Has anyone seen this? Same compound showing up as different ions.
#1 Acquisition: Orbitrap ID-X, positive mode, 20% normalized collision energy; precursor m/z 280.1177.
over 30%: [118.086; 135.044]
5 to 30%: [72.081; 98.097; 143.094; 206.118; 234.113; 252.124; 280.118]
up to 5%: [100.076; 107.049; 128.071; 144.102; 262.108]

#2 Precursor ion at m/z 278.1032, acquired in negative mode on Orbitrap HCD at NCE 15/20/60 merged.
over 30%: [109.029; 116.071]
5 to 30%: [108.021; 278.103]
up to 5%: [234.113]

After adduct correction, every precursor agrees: 279.1104 from 280.1177 as [M+H]+; 279.1105 from 278.1032 as [M-H]-.
What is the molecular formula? C14H17NO5. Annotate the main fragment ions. from the [M+H]+ precursor, 252.124 C13H18NO4+; 234.113 C13H16NO3+; 135.044 C8H7O2+; 118.086 C5H12NO2+; 72.081 C4H10N+. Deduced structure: CCCN(CC(=O)O)C(=O)C1COc2ccccc2O1.
